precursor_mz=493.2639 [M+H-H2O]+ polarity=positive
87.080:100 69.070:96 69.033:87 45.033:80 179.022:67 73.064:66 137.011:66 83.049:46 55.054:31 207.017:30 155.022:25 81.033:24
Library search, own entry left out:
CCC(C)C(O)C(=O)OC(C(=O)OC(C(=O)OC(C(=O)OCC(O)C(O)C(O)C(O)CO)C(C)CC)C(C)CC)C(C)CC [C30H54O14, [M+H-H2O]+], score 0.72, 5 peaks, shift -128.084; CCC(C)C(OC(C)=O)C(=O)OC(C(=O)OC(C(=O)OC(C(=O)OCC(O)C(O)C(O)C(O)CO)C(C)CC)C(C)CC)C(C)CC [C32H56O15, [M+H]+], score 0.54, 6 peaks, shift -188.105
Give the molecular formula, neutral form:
C23H42O12
Into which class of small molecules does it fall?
Peptidomimetics / Depsipeptides
Functional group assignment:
ester; alcohol
2D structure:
CCC(C)C(O)C(=O)OC(C(=O)OC(C(=O)OCC(O)C(O)C(O)C(O)CO)C(C)CC)C(C)C
MS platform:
Orbitrap ID-X
CE:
NCE 60%
